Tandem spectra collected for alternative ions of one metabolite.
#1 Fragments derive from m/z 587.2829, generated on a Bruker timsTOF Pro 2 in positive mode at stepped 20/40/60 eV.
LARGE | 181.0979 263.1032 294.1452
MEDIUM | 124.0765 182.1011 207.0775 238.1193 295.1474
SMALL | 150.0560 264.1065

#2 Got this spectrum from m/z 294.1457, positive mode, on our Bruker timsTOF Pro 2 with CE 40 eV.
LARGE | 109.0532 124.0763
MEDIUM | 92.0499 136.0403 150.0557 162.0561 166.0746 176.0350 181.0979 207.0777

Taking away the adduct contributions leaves 293.1378 from 587.2829 as [2M+H]+, 293.1384 from 294.1457 as [M+H]+.
- Write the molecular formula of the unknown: C14H19N3O4
- Which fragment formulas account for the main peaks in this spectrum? from the [2M+H]+ precursor, 294.1452 C14H20N3O4+; 263.1032 C13H15N2O4+; 238.1193 C11H16N3O3+; 181.0979 C9H13N2O2+; 124.0765 C7H10NO+
- Inferred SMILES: CCC(=O)NCC(=O)Nc1cc(C(=O)NC)ccc1OC
- What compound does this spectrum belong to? 4-methoxy-N-methyl-3-(2-propanamidoacetamido)benzamide
